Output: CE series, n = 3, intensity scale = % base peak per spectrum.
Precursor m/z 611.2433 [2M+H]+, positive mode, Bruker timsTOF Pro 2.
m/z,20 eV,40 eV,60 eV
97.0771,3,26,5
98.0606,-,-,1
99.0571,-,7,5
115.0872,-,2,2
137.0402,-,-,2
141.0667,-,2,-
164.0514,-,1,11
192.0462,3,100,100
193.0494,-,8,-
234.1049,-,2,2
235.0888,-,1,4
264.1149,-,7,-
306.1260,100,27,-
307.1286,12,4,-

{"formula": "C15H16FN3O3", "smiles": "COc1ccc(F)c2[nH]c(C(=O)N3CCNC(=O)CC3)cc12"}
